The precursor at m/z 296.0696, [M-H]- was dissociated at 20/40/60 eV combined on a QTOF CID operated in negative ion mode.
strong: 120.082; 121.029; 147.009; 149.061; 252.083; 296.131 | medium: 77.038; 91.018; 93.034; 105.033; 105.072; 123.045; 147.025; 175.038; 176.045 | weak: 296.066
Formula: C14H16ClNO4
Fragments: 252.083 C13H15ClNO2-, 147.009 C8H3O3-, 123.045 C7H7O2-, 121.029 C7H5O2-, 93.034 C6H5O-, 91.018 C6H3O-
Smiles: CC(OCC1CC1)C(=O)Nc1ccc(Cl)c(C(=O)O)c1
